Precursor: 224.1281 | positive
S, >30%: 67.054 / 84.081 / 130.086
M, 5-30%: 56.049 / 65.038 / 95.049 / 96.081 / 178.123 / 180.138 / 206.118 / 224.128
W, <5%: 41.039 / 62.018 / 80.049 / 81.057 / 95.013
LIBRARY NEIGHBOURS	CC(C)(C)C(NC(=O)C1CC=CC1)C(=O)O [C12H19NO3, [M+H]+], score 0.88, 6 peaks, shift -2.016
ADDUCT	[M+H]+
NEUTRAL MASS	223.1208
FORMULA	C12H17NO3
PRECURSOR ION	C12H18NO3+
FRAGMENTS	180.138 C11H18NO+, 178.123 C11H16NO+, 130.086 C6H12NO2+, 84.081 C5H10N+, 67.054 C5H7+
SMILES	O=C(NC1(C(=O)O)CCCC1)C1CC=CC1
INSTRUMENT	Orbitrap ID-X, MSn scans merged into one pseudo-MS2
COLLISION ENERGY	stepped or merged NCE 15/20/30/40/60
